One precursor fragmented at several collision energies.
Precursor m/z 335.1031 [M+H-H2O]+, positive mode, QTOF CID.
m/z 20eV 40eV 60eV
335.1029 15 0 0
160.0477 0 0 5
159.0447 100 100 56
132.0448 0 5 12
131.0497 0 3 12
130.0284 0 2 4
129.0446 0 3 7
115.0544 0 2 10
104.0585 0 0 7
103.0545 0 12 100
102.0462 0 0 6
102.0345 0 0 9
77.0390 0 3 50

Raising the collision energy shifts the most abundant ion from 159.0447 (C10H7O2+) to 103.0545 (C8H7+).
fragments: 159.0447 C10H7O2+, 132.0448 C8H6NO+, 131.0497 C9H7O+, 115.0544 C9H7+, 103.0545 C8H7+, 77.0390 C6H5+
formula: C19H16N2O5
smiles: Cc1c(C(=O)OCC(=O)Nc2ccccc2C(N)=O)oc2ccccc12
